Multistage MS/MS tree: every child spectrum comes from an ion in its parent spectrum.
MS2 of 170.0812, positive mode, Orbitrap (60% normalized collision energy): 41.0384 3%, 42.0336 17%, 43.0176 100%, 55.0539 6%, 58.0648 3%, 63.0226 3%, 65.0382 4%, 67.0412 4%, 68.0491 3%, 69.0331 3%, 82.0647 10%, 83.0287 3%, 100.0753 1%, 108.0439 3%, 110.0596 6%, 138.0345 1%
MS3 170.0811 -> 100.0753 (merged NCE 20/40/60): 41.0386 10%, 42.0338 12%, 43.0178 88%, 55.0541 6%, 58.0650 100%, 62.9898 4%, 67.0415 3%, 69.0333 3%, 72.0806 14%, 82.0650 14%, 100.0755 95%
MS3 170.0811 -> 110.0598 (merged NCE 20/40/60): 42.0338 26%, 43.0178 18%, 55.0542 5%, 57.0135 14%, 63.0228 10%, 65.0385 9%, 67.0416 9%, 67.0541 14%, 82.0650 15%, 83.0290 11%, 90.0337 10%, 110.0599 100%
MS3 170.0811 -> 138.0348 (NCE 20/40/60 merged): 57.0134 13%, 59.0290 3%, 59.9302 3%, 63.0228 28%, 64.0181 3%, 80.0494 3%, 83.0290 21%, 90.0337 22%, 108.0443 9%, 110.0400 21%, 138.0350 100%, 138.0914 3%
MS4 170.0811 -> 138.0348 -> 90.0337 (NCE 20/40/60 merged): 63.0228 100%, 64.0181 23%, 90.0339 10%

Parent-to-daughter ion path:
C8H12NO3+ -(C2H4O2)-> C6H8NO+
- Ion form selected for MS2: [M+H]+
- Assigned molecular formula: C8H11NO3
- Resolved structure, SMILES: Cc1noc(C)c1C(C)C(=O)O
